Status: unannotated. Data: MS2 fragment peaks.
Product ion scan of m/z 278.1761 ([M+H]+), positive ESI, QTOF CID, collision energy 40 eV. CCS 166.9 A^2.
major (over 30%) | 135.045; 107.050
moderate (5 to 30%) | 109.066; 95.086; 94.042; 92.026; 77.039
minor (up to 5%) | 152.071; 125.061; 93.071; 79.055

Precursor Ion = C16H24NO3+
Formula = C16H23NO3
Groups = amide, methoxy, benzene ring
Smiles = COCC1(CCNC(=O)c2cccc(OC)c2)CCC1
